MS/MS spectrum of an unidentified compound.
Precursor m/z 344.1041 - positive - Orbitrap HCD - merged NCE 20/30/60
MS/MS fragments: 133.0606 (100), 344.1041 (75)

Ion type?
[M+Na]+
Can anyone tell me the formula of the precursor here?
C15H19N3NaO3S+
Deduce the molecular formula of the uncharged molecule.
C15H19N3O3S
Substructure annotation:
sulfonamide; benzene ring; pyrazole
Suggested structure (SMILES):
CN(c1ccn(C)n1)S(=O)(=O)c1ccc2c(c1)CC(C)(C)O2
